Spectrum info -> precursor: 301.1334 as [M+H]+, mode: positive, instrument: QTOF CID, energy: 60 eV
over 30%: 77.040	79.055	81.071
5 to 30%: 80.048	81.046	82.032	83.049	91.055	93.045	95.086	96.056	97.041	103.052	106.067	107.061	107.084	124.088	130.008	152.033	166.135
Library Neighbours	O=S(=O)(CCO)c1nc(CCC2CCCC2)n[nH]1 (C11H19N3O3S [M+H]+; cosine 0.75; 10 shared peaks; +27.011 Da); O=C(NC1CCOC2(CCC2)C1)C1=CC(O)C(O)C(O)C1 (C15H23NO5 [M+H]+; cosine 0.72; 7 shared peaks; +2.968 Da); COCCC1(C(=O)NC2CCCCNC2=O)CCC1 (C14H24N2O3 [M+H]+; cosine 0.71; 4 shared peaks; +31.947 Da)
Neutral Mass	300.1256
Formula	C12H20N4O3S
Fragments	166.135 C9H16N3+, 130.008 C3H4N3OS+, 107.061 C6H7N2+, 96.056 C4H6N3+, 95.086 C7H11+, 93.045 C5H5N2+, 81.071 C6H9+, 81.046 C4H5N2+
Smiles	CC(C(N)=O)S(=O)(=O)c1nc(CCC2CCCC2)n[nH]1
